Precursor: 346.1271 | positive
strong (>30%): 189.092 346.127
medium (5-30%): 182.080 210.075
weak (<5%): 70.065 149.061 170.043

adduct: [M+H]+
formula: C16H18F3NO4
fragments: 210.075 C8H11F3NO2+, 182.080 C7H11F3NO+
groups: amide; benzene ring; pyrrolidine; trifluoromethyl
smiles: O=C(COCC(F)(F)F)N1CCCC1c1ccc2c(c1)OCCO2
name: 1-[2-(2,3-dihydro-1,4-benzodioxin-6-yl)pyrrolidin-1-yl]-2-(2,2,2-trifluoroethoxy)ethan-1-one
instrument: Bruker timsTOF Pro 2
collision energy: 20 eV
ccs: 172.5
